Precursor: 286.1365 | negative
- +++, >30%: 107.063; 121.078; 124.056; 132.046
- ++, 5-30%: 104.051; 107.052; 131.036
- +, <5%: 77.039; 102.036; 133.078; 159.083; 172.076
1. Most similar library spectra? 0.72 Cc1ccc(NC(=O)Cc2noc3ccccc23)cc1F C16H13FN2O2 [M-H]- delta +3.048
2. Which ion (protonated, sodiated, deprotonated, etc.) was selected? [M-H]-
3. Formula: C16H18FN3O
4. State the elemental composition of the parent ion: C16H17FN3O-
5. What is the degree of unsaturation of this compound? 9
6. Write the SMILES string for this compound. Cc1ccc(F)c(NC(=O)C2CCc3cnc(C)n3C2)c1
7. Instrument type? Bruker timsTOF Pro 2
8. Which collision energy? 60 eV
9. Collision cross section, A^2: 173.4
